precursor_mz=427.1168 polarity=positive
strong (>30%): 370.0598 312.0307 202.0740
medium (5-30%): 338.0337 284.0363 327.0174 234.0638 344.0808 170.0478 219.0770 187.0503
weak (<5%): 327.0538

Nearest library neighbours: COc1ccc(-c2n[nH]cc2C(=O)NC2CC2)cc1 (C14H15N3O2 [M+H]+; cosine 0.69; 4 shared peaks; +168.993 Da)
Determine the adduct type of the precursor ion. [M+H]+
Formulas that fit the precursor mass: C21H19ClN4O4 (+0.1 ppm), C13H25F2O11P (-1.7 ppm), C18H26Cl2F2N2OS (-3.7 ppm), C21H22Cl2F2N2O (+4.2 ppm), C11H26Cl2FN6O4P (-4.5 ppm); 136 CHNOPSFCl formulas within 5 ppm
Q: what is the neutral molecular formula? C21H19ClN4O4
Top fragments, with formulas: 370.0598 C18H13ClN3O4+, 344.0808 C17H15ClN3O3+, 338.0337 C17H9ClN3O3+, 327.0538 C17H12ClN2O3+, 219.0770 C11H11N2O3+, 187.0503 C10H7N2O2+
Compound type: Organoheterocyclic compounds > Quinolines and derivatives > Quinoline carboxamides
Can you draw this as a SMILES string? COc1cc2nccc(Oc3ccc(NC(=O)NC4CC4)c(Cl)c3)c2cc1C(N)=O
What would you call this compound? Lenvatinib
Which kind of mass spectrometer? Orbitrap ID-X
CE: NCE 60%
